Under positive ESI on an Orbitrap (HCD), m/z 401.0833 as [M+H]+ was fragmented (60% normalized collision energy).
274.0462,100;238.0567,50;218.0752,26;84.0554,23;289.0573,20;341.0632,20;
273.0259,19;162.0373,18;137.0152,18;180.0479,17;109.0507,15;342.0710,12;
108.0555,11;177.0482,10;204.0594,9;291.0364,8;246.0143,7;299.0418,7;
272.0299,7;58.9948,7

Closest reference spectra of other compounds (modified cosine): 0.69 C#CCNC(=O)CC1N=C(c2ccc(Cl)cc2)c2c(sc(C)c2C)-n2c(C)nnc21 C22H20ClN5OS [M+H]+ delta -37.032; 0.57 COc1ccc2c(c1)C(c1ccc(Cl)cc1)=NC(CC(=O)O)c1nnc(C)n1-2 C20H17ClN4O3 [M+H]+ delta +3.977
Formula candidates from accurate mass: C19H17ClN4O2S (-0.1 ppm), C19H14ClF5N2 (-1.4 ppm), C20H18ClN2O3P (+4.2 ppm); 120 CHNOPSFCl formulas within 5 ppm
Provide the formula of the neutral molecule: C19H17ClN4O2S
Structure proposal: c1cc(C2=NC(CC(=O)O)c3nnc(C)n3-c3sc(C)c(C)c32)ccc1Cl
